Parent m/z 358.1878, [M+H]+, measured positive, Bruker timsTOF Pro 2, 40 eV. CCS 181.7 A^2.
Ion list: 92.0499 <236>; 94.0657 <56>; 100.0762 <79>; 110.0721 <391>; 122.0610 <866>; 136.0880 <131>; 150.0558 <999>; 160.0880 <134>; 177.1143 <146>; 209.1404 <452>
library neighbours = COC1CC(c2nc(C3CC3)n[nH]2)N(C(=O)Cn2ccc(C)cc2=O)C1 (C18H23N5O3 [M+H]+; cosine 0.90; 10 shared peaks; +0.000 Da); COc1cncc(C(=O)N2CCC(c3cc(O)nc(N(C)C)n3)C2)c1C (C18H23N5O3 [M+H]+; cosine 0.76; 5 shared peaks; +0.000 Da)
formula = C18H23N5O3
smiles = n1[nH]c(C2CC(OC)CN2C(=O)Cn2cccc(C)c2=O)nc1C1CC1
